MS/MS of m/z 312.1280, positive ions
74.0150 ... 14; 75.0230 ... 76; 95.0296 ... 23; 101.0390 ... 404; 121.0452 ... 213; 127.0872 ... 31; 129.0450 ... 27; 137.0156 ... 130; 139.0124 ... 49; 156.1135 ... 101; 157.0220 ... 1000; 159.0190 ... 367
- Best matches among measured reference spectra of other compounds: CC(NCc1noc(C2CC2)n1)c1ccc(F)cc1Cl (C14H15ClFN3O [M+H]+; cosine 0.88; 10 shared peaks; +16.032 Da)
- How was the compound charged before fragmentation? [M+H]+
- Which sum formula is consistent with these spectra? C15H19ClFN3O
- What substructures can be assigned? secondary amine, benzene ring, aryl fluoride, aryl chloride
- Suggested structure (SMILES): c1cc(F)cc(Cl)c1C(C)NCc1nc(C(C)(C)C)no1
- Instrument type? Bruker timsTOF Pro 2
- Which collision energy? stepped 20/40/60 eV
- Collision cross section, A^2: 175.7
